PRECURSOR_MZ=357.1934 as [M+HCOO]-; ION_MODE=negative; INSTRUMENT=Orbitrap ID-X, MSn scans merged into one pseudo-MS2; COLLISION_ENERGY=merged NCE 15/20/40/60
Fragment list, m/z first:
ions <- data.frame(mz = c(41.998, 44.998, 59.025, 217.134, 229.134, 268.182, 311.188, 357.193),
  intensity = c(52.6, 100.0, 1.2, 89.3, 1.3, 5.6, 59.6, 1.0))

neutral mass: 312.1950
formula: C18H24N4O
fragments: 311.188 C18H23N4O-; 217.134 C13H17N2O-; 41.998 CNO-
smiles: Cc1[nH]ncc1CNC(=O)NC1CCC(c2ccccc2)CC1
